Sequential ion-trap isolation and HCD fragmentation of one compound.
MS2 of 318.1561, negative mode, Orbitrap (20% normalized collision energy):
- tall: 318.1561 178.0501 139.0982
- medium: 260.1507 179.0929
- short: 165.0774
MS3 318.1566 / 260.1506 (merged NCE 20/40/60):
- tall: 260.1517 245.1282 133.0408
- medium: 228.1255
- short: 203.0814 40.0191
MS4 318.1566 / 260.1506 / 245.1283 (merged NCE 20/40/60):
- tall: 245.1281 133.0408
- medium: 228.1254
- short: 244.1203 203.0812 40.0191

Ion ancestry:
C15H20N5O3-, minus C2H2O2 gives C13H18N5O-, minus CH3 gives C12H15N5O-
{"adduct": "[M-H]-", "formula": "C15H21N5O3", "smiles": "COc1cn(CC(=O)Nc2n[nH]c(CC(C)C)n2)c(C)cc1=O"}
